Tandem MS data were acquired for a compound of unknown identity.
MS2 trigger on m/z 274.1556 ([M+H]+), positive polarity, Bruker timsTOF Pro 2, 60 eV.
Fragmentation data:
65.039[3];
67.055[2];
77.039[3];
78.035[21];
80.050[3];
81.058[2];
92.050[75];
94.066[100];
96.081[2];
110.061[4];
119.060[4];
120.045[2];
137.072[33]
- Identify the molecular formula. C15H19N3O2
- In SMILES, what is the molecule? CCC(NC(=O)c1cncc(C)c1)c1c(C)noc1C
